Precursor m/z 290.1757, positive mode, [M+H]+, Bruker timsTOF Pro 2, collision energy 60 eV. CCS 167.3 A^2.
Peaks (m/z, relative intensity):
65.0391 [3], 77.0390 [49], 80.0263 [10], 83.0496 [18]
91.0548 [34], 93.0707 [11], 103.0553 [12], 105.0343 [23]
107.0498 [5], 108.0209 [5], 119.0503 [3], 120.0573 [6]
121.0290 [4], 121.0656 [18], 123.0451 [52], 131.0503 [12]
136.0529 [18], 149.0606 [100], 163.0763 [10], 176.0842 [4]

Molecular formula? C17H23NO3
SMILES: C(NC(=O)C1CC1C)C(C)(C)c1ccc2c(c1)OCCO2
